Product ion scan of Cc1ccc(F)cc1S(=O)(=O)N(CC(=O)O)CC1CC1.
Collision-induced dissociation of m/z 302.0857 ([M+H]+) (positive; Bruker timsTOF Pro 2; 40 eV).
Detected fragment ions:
109.045 <1.00>(C7H6F+) 173.008 <0.06>(C7H6FO2S+) 83.028 <0.05> 173.004 <0.05> 83.032 <0.03>
Ion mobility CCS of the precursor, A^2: 163.1
